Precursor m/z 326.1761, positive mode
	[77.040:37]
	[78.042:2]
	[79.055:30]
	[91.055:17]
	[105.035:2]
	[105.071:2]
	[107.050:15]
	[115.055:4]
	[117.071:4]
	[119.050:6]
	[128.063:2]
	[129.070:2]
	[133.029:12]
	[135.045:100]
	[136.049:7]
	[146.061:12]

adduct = [M+H]+
neutral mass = 325.1678
candidate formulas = C13H29ClN3O2P (+0.7 ppm), C20H23NO3 (+3.2 ppm), C12H27N3O5S (+5.2 ppm), C15H32ClNS2 (+7.2 ppm); 28 CHNOPSFCl formulas within 10 ppm
formula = C20H23NO3
precursor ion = C20H24NO3+
smiles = O=C(O)c1ccccc1CN1CCC(c2ccccc2)C(CO)C1
instrument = Bruker timsTOF Pro 2
collision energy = 60 eV
ccs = 175.3
